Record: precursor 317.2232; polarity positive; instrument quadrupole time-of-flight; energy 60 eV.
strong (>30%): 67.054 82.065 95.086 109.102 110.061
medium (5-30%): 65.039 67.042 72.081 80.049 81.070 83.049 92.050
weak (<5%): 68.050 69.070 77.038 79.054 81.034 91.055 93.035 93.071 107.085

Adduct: [M+H]+
Formula: C19H28N2O2
Smiles: O=C(CC1CC2CCC1C2)NCC(c1ccco1)N1CCCC1
Name: 2-{bicyclo[2.2.1]heptan-2-yl}-N-[2-(furan-2-yl)-2-(pyrrolidin-1-yl)ethyl]acetamide
